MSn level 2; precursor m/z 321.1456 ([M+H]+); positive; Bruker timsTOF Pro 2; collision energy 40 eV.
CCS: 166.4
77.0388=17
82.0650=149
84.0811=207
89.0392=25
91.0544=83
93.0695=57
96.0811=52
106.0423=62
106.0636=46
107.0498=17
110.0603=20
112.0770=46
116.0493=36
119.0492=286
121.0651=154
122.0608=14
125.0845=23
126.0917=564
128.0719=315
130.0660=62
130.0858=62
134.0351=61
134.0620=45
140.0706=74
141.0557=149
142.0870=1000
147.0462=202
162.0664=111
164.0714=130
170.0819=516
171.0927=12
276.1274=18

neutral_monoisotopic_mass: 320.1372
Formula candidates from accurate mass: C17H24N2S2 (+0.7 ppm), C16H20N2O5 (+3.4 ppm), C10H22F2N2O7 (-3.7 ppm), C9H20F4N6S (-7.2 ppm); 46 CHNOPSFCl formulas within 10 ppm
Composition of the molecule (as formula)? C16H20N2O5
What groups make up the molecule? carboxylic acid, amide, benzene ring, pyrrolidine
Propose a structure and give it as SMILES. CC1(C(=O)O)CCN(C(=O)COc2ccc(CC(N)=O)cc2)C1
